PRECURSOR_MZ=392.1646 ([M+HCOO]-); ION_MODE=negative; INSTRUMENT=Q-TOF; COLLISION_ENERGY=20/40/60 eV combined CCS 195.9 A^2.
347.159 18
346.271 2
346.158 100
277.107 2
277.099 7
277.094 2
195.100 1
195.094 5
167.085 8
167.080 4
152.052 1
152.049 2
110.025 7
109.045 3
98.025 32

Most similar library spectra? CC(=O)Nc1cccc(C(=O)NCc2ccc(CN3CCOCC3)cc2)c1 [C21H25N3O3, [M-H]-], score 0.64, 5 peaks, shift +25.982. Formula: C18H22FN3O3. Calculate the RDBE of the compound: 9. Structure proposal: Cc1ccc(C(=O)NCCNC(=O)C2CC(=O)N(C3CC3)C2)cc1F.
